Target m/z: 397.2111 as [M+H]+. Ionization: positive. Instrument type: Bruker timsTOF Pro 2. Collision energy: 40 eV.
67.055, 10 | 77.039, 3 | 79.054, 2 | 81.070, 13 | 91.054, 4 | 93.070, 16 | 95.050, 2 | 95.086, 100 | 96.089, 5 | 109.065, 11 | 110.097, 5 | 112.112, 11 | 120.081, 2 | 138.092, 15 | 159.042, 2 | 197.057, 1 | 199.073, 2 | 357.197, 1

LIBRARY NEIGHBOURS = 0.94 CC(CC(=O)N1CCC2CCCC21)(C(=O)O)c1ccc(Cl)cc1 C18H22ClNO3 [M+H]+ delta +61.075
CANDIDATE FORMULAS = C21H27F3N2O2 (+3.4 ppm), C15H29FN4O7 (+4.5 ppm), C26H27F3 (-6.7 ppm), C13H27ClF2N10 (-9.7 ppm); 75 CHNOPSFCl formulas within 10 ppm
FORMULA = C21H27F3N2O2
PRECURSOR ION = C21H28F3N2O2+
FRAGMENTS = 138.092 C8H12NO+, 112.112 C7H14N+, 110.097 C7H12N+, 109.065 C7H9O+, 95.086 C7H11+, 93.070 C7H9+, 81.070 C6H9+, 67.055 C5H7+
DIAGNOSTIC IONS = 77.039 = phenyl
RDBE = 8
SMILES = O=C(NCC1(c2cccc(C(F)(F)F)c2)CCOCC1)N1CCC2(CCC2)C1
